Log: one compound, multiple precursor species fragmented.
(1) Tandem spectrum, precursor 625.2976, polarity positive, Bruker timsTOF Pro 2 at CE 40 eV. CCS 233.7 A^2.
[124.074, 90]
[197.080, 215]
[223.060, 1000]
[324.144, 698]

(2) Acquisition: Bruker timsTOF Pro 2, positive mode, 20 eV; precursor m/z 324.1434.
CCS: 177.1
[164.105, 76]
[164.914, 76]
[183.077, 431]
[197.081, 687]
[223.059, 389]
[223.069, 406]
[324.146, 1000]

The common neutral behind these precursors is 301.1542 from 625.2976 as [2M+Na]+, 301.1542 from 324.1434 as [M+Na]+.
- Elemental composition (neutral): C15H19N5O2
- List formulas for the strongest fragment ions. from the [M+Na]+ precursor, 223.059 C10H8N4NaO+; 197.081 C9H10N4Na+
- Translate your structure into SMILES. n1c(C)cc(NC(=O)NCC2CCCO2)n1-c1ccccn1
